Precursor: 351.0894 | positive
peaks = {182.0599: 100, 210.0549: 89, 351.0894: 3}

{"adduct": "[M+H]+", "formula": "C20H15ClN2O2", "groups": "amide; lactam; benzene ring; aryl chloride", "smiles": "Cc1cc(Cl)ccc1NC(=O)CN1C(=O)c2cccc3cccc1c23", "name": "N-(4-chloro-2-methylphenyl)-2-(2-oxobenzo[cd]indol-1(2H)-yl)acetamide", "instrument": "Orbitrap ID-X", "collision_energy": "NCE 15%"}
